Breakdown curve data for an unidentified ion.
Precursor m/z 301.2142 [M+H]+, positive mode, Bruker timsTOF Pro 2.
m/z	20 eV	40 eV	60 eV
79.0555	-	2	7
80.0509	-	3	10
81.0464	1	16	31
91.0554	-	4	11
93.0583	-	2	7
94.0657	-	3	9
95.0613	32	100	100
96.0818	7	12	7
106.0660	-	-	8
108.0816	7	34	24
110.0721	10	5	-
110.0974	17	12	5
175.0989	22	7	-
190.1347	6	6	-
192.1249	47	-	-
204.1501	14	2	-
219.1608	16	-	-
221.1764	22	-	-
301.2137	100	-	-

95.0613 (C5H7N2+) becomes the base peak at high energy, while 301.2137 (C16H25N6+) holds that role at low energy.
Question: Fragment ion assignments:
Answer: 221.1764 C12H21N4+, 219.1608 C12H19N4+, 204.1501 C12H18N3+, 192.1249 C9H14N5+, 175.0989 C9H11N4+, 110.0974 C7H12N+, 110.0721 C5H8N3+, 108.0816 C7H10N+
Question: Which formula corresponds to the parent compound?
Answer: C16H24N6
Question: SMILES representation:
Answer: Cn1ccnc1CN(Cc1cc[nH]n1)C1CC12CCNCC2
